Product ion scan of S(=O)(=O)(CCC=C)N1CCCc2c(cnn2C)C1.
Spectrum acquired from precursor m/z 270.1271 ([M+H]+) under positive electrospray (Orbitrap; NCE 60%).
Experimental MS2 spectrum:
44.0494:23 55.0540:98 68.0492:23 80.0492:12 81.0445:16 93.0571:16 94.0649:22 95.0602:30 96.0806:25 107.0602:21 109.0759:94 119.0603:25 121.0759:48 122.0712:43 122.0836:11 123.0916:72 133.0760:28 135.0916:12 136.0869:71 150.1027:100
